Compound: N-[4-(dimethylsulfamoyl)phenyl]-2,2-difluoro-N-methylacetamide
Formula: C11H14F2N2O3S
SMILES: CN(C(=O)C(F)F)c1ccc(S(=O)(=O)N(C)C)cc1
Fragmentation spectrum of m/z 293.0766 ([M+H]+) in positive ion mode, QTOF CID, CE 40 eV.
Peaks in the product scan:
peak_mz  Abund  label
78.047  6  C6H6+
92.031  16  C3H4F2N+
104.049  17  C7H6N+
105.057  29  C7H7N+
106.065  10  C7H8N+
133.053  7
169.034  9
184.058  100  C9H8F2NO+
CCS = 161.9
